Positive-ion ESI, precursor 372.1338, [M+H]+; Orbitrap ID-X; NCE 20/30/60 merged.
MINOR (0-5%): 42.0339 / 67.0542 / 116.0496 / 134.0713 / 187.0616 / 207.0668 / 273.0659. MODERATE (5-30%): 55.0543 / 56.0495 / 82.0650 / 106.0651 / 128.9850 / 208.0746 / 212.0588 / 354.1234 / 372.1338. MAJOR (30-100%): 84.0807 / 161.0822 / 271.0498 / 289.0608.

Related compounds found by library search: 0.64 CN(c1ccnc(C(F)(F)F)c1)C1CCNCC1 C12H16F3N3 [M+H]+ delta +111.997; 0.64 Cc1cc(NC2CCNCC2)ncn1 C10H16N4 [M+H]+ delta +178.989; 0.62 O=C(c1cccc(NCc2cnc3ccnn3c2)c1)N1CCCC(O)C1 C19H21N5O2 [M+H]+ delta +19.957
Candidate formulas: C13H27FN3O2PS2 (-0.3 ppm), C17H18ClN7O (+1.0 ppm), C13H19FN7O3P (-1.6 ppm); 48 CHNOPSFCl formulas within 5 ppm
What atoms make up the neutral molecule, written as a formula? C17H18ClN7O
Diagnostic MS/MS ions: 84.0807 = tetrahydropyridinium (piperidine type)
Compound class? Carboxylic acid derivatives
Which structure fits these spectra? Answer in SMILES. O=C(Nc1cn[nH]c1-c1ccccn1)c1nn(C2CCNCC2)cc1Cl
